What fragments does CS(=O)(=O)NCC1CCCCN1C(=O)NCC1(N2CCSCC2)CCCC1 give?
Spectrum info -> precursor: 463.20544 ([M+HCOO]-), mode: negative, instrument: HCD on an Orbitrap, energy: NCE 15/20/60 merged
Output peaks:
                       mz    Relative intensity [%]                Annotation
-----------------------------------------------------------------------------
                 78.98556                         9                   CH3O2S-
                 91.98087                         5                  CH2NO2S-
                 93.99649                         2                  CH4NO2S-
                191.08597                       100               C7H15N2O2S-
                417.19968                        41             C18H33N4O3S2-
